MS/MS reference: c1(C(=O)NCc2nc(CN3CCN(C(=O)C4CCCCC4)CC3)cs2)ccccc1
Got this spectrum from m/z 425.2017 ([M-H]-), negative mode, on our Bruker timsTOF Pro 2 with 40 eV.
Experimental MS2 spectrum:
96.9994:34% 98.0074:21% 292.1490:100% 425.2056:10%
Ion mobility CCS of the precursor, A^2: 220.7
